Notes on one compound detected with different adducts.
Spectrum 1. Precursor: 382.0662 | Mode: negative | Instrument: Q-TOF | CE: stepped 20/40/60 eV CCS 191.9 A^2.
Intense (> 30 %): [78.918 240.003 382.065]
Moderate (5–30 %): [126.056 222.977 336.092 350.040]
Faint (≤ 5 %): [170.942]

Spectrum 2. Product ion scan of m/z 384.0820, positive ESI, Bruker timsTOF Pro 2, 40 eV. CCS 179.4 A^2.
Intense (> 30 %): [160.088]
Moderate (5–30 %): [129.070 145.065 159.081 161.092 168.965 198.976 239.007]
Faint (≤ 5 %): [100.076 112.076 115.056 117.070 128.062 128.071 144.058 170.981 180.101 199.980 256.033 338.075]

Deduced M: 383.0735 from 382.0662 as [M-H]-; 383.0747 from 384.0820 as [M+H]+.
formula: C17H22BrNO4
fragments: from the [M-H]- precursor, 350.040 C16H17BrNO3-; 240.003 C10H11BrNO-; 222.977 C10H8BrO-; 126.056 C6H8NO2-; 78.918 Br-
smiles: C1(c2cc(Br)ccc2OC)CCCN1C(=O)CC(C)CC(=O)O
